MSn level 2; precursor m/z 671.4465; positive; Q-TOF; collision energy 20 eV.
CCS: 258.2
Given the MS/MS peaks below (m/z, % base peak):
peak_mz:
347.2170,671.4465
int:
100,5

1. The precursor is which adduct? [2M+Na]+
2. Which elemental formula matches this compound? C15H28N6O2
